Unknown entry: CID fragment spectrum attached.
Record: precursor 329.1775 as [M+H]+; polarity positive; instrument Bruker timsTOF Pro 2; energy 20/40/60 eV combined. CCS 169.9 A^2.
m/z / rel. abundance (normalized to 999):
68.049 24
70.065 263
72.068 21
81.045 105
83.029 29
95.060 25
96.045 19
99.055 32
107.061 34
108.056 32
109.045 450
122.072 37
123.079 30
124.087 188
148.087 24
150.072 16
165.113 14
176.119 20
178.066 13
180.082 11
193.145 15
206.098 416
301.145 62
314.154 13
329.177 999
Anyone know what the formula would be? C18H21FN4O
Top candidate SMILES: CN(Cc1ncccn1)C1CCN(C(=O)Cc2cccc(F)c2)C1
